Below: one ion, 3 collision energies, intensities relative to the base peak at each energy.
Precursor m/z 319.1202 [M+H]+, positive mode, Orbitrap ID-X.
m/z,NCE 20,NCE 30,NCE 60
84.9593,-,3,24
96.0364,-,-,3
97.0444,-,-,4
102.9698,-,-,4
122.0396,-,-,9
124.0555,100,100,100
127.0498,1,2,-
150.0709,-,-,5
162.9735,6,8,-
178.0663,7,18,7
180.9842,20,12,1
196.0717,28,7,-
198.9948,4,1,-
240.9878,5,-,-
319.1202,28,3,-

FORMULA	C15H15FN4O3
SMILES	Cc1noc(CNC(=O)C2CC(=O)N(c3ccc(F)cc3)C2)n1
